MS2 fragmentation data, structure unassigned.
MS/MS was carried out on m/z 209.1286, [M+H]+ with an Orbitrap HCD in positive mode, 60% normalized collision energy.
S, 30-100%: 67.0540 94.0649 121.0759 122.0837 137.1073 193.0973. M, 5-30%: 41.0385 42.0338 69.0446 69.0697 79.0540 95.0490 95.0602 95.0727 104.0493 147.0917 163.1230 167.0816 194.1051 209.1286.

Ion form [M+H]+; neutral M computed as 209.1286 - 1.0073 = 208.1213.
My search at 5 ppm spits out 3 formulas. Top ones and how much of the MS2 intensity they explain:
C11H16N2O2 +0.7 ppm, 100%
C8H17FN2O3 -4.8 ppm, 6%
C6H17ClN6 +4.8 ppm, 6%
Unlike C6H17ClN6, C11H16N2O2 can explain m/z 137.1073, namely as C8H13N2+.
Best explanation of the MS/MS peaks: C11H16N2O2 (+0.7 ppm, RDBE 5).
Breaking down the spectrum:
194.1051 C10H14N2O2+, loss of a methyl radical (CH3)
193.0973 C10H13N2O2+, loss of CH4
163.1230 C10H15N2+, loss of formic acid (or H2O + CO) (CH2O2)
147.0917 C9H11N2+, loss of C2H6O2
137.1073 C8H13N2+, loss of C3H4O2
122.0837 C7H10N2+, loss of C4H7O2
121.0759 C7H9N2+, loss of C4H8O2
94.0649 C6H8N+, loss of C5H9NO2
67.0540 C5H7+, loss of C6H10N2O2
So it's CC(C)c1nc2c([nH]1)CC(C(=O)O)CC2, which fits C11H16N2O2.
